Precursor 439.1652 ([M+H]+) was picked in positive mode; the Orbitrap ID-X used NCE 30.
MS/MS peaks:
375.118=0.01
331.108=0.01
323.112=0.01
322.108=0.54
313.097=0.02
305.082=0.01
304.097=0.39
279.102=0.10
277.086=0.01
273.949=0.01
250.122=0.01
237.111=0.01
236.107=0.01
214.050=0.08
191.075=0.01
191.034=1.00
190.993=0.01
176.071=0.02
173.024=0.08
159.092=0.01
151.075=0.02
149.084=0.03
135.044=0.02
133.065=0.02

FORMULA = C27H22N2O4
GROUPS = amide; methoxy; benzene ring; indole
SMILES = COc1ccc(C(CNC(=O)c2cc3ccccc3oc2=O)c2c[nH]c3ccccc23)cc1
